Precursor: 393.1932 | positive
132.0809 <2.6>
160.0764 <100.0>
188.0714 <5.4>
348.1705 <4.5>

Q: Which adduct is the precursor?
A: [M+H]+
Q: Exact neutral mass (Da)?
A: 392.1848
Q: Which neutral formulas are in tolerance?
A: C17H27F3N4OS (+0.4 ppm), C22H24N4O3 (+2.8 ppm), C27H24N2O (-7.5 ppm), C14H31ClF2N4O2S (+8.9 ppm); 87 CHNOPSFCl formulas within 10 ppm
Q: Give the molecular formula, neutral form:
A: C22H24N4O3
Q: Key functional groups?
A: amide; lactam; tertiary amine; benzene ring
Q: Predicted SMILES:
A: NC(=O)CN1CCc2ccc(NC(=O)CN3CCc4ccccc4C3=O)cc2C1
Q: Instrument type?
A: Bruker timsTOF Pro 2
Q: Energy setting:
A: 40 eV
Q: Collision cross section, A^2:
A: 205.2
